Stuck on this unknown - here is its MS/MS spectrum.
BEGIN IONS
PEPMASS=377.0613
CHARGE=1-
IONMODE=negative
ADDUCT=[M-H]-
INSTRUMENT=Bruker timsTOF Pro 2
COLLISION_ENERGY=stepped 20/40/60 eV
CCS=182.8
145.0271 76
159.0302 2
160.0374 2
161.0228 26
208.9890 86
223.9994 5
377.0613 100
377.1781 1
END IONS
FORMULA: C15H17F3N2O2S2
SMILES: CN(C)C(CNS(=O)(=O)c1ccc(C(F)(F)F)cc1)c1cccs1
